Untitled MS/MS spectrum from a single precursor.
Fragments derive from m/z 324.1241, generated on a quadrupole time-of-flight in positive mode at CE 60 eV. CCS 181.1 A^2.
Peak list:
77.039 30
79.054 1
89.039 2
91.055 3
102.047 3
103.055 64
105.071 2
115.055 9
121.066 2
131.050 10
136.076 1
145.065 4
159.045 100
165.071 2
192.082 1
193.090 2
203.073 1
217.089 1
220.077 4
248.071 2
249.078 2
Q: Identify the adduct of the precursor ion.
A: [M+H]+
Q: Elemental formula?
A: C19H17NO4
Q: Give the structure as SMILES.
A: C(=O)(OC)c1ccc(C)c(NC(=O)c2oc3ccccc3c2C)c1
